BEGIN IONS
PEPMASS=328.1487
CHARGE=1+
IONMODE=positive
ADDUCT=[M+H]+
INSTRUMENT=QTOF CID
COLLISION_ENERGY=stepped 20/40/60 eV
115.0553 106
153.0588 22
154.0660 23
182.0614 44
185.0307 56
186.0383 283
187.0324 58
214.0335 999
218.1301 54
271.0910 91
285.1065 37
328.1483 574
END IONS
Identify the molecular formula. C18H21N3OS
2D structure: CN1CCCN(C(=O)c2cccnc2Sc2ccccc2)CC1
Which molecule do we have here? 1-methyl-4-[2-(phenylsulfanyl)pyridine-3-carbonyl]-1,4-diazepane
